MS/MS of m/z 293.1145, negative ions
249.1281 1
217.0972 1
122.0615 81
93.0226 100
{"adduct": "[M-H]-", "neutral_mass": "294.1216", "candidate_formulas": "C14H18N2O5 (+0.7 ppm), C20H16F2 (-0.8 ppm), C15H22N2S2 (-2.3 ppm), C9H18F4N2O4 (+5.1 ppm); 31 CHNOPSFCl formulas within 10 ppm", "formula": "C14H18N2O5", "precursor_ion": "C14H17N2O5-", "fragments": "122.0615 C7H8NO-, 93.0226 C5H3NO-", "smiles": "CCOc1cc(C(=O)NC2(C(=O)O)CCOCC2)ccn1", "name": "4-(2-ethoxypyridine-4-amido)oxane-4-carboxylic acid", "instrument": "Bruker timsTOF Pro 2", "collision_energy": "40 eV", "ccs": "174.6"}
